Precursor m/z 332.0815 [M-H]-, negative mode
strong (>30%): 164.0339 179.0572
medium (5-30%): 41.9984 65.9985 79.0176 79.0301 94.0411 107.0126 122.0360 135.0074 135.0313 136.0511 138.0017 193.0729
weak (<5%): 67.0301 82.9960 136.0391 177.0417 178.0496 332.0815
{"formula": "C14H15N5O3S", "diagnostic_ions": "41.9984 = cyanate", "groups": "amide, thiophene, imidazole, pyrimidine", "smiles": "Cn1c(=O)c2c(ncn2CC(=O)NCc2ccsc2)n(C)c1=O", "instrument": "Orbitrap ID-X, MSn scans merged into one pseudo-MS2", "collision_energy": "stepped or merged NCE 20/30/40/60"}
